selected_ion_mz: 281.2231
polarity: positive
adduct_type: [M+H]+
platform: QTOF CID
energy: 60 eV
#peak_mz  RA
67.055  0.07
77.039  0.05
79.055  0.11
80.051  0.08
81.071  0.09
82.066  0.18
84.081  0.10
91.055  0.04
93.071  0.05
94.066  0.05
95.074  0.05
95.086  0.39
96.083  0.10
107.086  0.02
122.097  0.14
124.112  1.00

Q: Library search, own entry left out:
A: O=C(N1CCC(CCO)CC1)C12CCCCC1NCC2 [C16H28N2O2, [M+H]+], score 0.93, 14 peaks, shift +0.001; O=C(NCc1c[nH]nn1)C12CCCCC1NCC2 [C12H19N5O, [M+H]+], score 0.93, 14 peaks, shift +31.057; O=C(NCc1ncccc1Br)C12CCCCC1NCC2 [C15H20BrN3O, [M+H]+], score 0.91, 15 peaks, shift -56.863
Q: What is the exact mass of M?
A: 280.2151
Q: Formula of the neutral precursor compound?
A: C16H28N2O2
Q: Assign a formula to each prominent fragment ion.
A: 124.112 C8H14N+, 122.097 C8H12N+, 95.086 C7H11+, 82.066 C5H8N+, 79.055 C6H7+
Q: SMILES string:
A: CCOC1CCCN(C(=O)C23CCCCC2NCC3)C1
Q: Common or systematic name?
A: rac-(3aR,7aS)-3a-(3-ethoxypiperidine-1-carbonyl)-octahydro-1H-indole
